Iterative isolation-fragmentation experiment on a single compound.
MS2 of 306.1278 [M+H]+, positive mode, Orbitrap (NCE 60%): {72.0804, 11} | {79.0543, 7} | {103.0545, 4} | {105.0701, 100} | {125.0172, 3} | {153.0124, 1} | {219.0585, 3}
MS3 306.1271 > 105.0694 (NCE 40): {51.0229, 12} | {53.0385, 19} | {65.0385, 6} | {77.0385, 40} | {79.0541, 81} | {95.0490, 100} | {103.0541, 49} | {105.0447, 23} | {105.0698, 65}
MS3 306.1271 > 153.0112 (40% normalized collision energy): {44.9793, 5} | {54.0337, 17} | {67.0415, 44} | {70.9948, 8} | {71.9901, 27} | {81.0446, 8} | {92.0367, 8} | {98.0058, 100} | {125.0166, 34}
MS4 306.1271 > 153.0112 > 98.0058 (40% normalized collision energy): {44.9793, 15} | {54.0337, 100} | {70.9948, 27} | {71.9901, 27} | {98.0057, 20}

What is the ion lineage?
C15H20N3O2S+ -(C7H11N3O2S)-> C8H9+
C15H20N3O2S+ -(C9H15NO)-> C6H5N2OS+ -(C2HNO)-> C4H4NS+
formula: C15H19N3O2S
smiles: CNC(=O)Cn1c(CO)cnc1SCc1ccccc1C
